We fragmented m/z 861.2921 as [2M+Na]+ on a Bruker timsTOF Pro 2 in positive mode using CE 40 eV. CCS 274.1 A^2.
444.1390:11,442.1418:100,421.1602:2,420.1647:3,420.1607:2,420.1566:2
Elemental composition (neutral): C20H25N3O5S
